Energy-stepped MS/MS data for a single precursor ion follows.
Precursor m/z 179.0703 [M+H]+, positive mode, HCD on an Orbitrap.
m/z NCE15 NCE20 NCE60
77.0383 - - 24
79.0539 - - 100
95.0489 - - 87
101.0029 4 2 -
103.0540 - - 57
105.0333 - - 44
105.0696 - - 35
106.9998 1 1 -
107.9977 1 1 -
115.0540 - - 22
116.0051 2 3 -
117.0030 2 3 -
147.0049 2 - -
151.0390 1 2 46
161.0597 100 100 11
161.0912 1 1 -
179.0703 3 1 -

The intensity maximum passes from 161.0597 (C10H9O2+) at low energy to 79.0539 (C6H7+) at high energy.
What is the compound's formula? C10H10O3. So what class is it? Coumarans. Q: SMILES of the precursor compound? CC1Cc2cccc(C(=O)O)c2O1.
